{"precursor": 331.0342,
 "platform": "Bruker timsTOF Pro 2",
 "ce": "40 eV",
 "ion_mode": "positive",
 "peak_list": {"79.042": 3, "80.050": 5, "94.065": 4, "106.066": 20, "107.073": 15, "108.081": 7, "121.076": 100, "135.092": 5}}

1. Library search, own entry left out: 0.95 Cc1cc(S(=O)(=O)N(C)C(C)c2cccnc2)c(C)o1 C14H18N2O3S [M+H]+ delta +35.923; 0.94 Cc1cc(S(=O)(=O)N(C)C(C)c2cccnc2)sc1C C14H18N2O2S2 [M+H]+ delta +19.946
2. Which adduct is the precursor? [M+H]+
3. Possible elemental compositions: C13H15ClN2O2S2 (+1.7 ppm), C21H8ClFO (+6.5 ppm), C9H13Cl2FN4O4 (-8.7 ppm); 116 CHNOPSFCl formulas within 10 ppm
4. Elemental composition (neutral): C13H15ClN2O2S2
5. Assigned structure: Cc1cc(S(=O)(=O)N(C)C(C)c2cccnc2)sc1Cl
